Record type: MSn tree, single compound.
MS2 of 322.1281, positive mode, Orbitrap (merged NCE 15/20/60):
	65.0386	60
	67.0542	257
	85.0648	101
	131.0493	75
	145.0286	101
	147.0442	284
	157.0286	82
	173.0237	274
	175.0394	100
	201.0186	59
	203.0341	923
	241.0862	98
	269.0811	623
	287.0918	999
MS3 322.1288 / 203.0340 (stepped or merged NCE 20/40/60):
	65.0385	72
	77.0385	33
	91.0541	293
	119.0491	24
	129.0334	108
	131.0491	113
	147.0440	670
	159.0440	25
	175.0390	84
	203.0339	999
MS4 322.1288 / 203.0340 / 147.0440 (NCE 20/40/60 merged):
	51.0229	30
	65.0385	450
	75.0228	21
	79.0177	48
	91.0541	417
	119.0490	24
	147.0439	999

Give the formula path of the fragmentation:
C16H20NO6+, minus C5H13NO2 gives C11H7O4+, minus C2O2 gives C9H7O2+
- Adduct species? [M+NH4]+
- Which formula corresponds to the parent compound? C16H16O6
- Which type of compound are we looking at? Phenylpropanoids and polyketides > Coumarins and derivatives > Furanocoumarins
- Enter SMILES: CC(C)(O)C(O)COc1c2occc2cc2ccc(=O)oc12
- Identified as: Heraclenol
- From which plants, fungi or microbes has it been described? Skimmia laureola, Rhadinothamnus rudis, Metrodorea flavida and others
